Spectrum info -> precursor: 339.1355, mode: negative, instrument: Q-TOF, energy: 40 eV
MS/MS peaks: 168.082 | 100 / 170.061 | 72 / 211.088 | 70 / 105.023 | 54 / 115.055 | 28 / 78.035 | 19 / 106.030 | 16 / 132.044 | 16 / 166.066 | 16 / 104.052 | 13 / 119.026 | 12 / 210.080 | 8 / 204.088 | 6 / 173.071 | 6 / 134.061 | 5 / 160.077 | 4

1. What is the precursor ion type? [M-H]-
2. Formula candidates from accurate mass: C19H20N2O4 (+1.4 ppm), C16H24ClF3O2 (+3.2 ppm), C11H24N4O6S (+3.3 ppm), C14H29ClN2OS2 (+5.3 ppm), C20H21FN2S (+5.4 ppm); 64 CHNOPSFCl formulas within 10 ppm
3. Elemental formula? C19H20N2O4
4. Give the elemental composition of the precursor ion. C19H19N2O4-
5. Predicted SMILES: O=C(O)c1cccc(C(=O)N(Cc2ccccc2)CC2CCCO2)n1
